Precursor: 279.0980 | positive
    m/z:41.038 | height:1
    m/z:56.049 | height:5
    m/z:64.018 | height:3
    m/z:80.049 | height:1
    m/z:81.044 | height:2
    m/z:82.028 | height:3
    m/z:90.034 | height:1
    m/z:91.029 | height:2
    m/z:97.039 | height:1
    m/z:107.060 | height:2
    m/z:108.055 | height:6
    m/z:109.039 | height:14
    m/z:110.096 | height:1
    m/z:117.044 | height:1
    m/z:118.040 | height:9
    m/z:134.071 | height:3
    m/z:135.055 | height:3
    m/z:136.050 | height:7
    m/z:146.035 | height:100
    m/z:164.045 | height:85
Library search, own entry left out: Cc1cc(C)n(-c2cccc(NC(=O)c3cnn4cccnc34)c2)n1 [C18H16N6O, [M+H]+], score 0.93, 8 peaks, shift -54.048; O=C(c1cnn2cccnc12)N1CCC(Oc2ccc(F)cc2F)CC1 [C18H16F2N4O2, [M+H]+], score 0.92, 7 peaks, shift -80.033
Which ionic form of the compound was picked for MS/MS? [M+H]+
If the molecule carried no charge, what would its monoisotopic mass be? 278.0916
Best-fit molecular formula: C14H10N6O
Present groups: amide; benzene ring; pyrazole; pyrimidine
Write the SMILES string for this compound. O=C(Nc1ccc2cn[nH]c2c1)c1cnn2cccnc12
Instrument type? Orbitrap ID-X
Energy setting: NCE 60
